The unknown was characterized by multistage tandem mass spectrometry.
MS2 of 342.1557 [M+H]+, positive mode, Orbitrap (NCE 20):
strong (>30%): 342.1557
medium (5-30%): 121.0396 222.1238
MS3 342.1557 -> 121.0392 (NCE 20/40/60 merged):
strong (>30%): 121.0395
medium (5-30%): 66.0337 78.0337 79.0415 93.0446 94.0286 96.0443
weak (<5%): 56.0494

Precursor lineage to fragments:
C17H20N5O3+ -(C11H15N3O2)-> C6H5N2O+
Which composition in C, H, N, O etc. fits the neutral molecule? C17H19N5O3
Output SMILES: CCCn1c(C(=O)Nc2cccnc2)cc2c(=O)n(C)c(=O)n(C)c21
